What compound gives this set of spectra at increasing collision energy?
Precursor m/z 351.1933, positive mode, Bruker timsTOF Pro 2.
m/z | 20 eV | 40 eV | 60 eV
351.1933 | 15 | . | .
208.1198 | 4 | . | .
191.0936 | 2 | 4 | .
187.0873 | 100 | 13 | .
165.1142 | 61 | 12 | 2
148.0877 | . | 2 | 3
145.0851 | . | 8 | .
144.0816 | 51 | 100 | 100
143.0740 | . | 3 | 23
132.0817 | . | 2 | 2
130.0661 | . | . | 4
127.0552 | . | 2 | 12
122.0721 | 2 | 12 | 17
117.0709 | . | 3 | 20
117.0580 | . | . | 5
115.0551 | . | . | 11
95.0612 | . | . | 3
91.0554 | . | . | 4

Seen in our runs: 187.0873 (C11H11N2O+) tops the low-energy scan, 144.0816 (C10H10N+) tops the high-energy scan.
Question: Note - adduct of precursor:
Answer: [M+H]+
Question: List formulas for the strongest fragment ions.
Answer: 187.0873 C11H11N2O+, 165.1142 C8H13N4+, 144.0816 C10H10N+, 143.0740 C10H9N+, 127.0552 C10H7+, 122.0721 C6H8N3+, 115.0551 C9H7+
Question: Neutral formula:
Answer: C19H22N6O
Question: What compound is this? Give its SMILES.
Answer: O=C(NCCc1cc2ccccc2[nH]1)N1CCN(c2cnccn2)CC1
